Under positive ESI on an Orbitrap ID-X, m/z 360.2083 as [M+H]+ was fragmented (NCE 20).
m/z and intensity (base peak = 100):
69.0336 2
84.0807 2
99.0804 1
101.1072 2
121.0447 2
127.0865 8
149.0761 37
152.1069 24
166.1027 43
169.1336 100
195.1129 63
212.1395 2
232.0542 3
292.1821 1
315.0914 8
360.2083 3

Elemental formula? C20H26FN3O2
Putative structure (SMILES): O=C(NCC1(c2ccc(F)cc2)CC1)NC1CCN(C(=O)C2CC2)CC1
